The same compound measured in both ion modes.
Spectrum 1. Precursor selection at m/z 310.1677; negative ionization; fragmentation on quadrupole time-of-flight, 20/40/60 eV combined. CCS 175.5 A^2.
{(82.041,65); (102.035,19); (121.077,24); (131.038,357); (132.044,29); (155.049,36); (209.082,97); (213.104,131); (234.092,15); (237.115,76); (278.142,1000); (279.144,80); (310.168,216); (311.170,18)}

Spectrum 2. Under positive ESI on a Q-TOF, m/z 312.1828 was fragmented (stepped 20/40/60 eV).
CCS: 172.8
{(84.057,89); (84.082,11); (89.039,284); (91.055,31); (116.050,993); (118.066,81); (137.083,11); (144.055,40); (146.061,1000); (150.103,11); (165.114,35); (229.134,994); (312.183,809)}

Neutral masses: 311.1750 from 310.1677 as [M-H]-, 311.1755 from 312.1828 as [M+H]+.
1. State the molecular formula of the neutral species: C17H21N5O
2. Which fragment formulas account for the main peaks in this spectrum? from the [M-H]- precursor, 278.142 C16H16N5-; 237.115 C14H13N4-; 213.104 C13H13N2O-; 209.082 C12H9N4-; 82.041 C3H4N3-
3. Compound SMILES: COc1ccc(C#N)cc1CN1CCCCC1c1n[nH]c(C)n1
